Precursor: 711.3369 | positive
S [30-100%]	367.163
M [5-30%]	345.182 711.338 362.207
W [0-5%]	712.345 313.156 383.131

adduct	[2M+Na]+
neutral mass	344.1736
formula	C19H24N2O4
fragments	367.163 C19H24N2NaO4+
instrument	Bruker timsTOF Pro 2
collision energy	20 eV
ccs	247.7
